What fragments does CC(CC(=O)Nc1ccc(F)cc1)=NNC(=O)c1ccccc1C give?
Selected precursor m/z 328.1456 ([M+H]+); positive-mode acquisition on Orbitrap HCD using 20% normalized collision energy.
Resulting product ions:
217.0973  7
192.0930  15
119.0488  100
